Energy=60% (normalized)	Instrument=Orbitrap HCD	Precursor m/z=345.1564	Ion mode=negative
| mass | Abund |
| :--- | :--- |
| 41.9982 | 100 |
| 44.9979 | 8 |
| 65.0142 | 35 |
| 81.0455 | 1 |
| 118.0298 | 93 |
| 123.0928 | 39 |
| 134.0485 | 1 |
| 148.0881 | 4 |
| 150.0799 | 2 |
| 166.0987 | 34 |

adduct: [M+HCOO]-
formula: C16H20N4O2
fragments: 166.0987 C8H12N3O-; 123.0928 C7H11N2-; 118.0298 C7H4NO-; 65.0142 C3HN2-; 41.9982 CNO-
groups: amide, methoxy, benzene ring, pyrazole
smiles: COc1ccc(C=NNC(=O)c2cc(C(C)(C)C)[nH]n2)cc1
